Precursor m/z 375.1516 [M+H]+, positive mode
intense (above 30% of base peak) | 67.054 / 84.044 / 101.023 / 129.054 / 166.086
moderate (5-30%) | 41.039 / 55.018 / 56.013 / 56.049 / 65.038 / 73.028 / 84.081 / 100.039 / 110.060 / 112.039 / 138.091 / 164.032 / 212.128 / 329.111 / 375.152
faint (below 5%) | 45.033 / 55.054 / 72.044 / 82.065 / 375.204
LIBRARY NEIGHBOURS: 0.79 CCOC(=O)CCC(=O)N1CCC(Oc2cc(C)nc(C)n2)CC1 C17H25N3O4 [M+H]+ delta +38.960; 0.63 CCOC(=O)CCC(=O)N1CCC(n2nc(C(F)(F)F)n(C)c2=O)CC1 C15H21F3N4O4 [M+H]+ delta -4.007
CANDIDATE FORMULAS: C15H21ClF2N6O (+2.6 ppm), C17H21F3N2O4 (-2.7 ppm), C15H20F6N2O2 (+3.8 ppm); 49 CHNOPSFCl formulas within 5 ppm
FORMULA: C17H21F3N2O4
FRAGMENTS: 166.086 C9H12NO2+, 101.023 C4H5O3+, 67.054 C5H7+
DIAGNOSTIC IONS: 84.081 = tetrahydropyridinium (piperidine type)
SMILES: O(c1ccc(C(F)(F)F)cn1)C1CCN(C(=O)CCC(=O)OCC)CC1
INSTRUMENT: Orbitrap ID-X, MSn scans merged into one pseudo-MS2
COLLISION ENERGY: NCE 20/30/40/60 merged
